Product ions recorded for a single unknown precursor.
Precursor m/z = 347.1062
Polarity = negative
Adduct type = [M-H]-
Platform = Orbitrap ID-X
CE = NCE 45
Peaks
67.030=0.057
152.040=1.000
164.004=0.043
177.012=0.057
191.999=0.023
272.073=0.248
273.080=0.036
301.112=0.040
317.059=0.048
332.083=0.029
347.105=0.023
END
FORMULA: C17H20N2O4S
SMILES: COc1cc(C(=O)Nc2nc3c(s2)CCCC3)cc(OC)c1OC
NAME: 3,4,5-trimethoxy-N-(4,5,6,7-tetrahydro-1,3-benzothiazol-2-yl)benzamide
